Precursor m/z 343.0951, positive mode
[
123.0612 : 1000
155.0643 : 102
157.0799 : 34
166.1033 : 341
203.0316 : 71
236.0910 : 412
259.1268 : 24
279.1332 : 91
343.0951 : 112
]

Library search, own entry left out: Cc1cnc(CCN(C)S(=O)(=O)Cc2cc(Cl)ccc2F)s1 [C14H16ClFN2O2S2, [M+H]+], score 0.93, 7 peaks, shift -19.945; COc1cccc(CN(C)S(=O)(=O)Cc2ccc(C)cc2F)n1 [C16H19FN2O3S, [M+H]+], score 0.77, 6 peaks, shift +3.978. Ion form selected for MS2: [M+H]+. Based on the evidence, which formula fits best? C15H19FN2O2S2. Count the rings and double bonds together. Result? 7. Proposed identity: 1-(2-fluoro-4-methylphenyl)-N-methyl-N-[2-(5-methyl-1,3-thiazol-2-yl)ethyl]methanesulfonamide. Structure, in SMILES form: Cc1ccc(CS(=O)(=O)N(C)CCc2ncc(C)s2)c(F)c1. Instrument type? Bruker timsTOF Pro 2. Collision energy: 20 eV. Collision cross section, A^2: 174.3.
